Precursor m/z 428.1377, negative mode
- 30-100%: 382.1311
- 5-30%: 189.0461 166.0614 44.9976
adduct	[M+HCOO]-
neutral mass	383.1394
candidate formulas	C19H18FN5O3 (+0.3 ppm), C12H23F5N3O3P (-0.6 ppm), C11H19F6N5O3 (+0.8 ppm), C14H27ClFN5S2 (+3.8 ppm); 49 CHNOPSFCl formulas within 5 ppm
formula	C19H18FN5O3
fragments	382.1311 C19H17FN5O3-, 166.0614 C7H8N3O2-
neutral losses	CH2O2 (formic acid from the adduct) to 382.1311
smiles	Cc1cc(=O)n(CC(=O)NCCn2nc(-c3ccc(F)cc3)ccc2=O)cn1
instrument	Orbitrap ID-X
collision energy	15% (normalized)
